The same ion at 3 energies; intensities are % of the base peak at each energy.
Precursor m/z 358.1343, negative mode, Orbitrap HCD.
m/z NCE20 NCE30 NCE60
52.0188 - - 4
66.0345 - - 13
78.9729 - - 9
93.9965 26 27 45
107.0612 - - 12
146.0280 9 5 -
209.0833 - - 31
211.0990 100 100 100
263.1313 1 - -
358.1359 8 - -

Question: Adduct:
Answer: [M-H]-
Question: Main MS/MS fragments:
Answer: 211.0990 C12H11N4-, 209.0833 C12H9N4-, 93.9965 CH4NO2S-, 66.0345 C4H4N-
Question: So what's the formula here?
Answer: C17H21N5O2S
Question: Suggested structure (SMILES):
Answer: CS(=O)(=O)NC1CC(Nc2nc(-c3cccnc3)nc3c2CCC3)C1
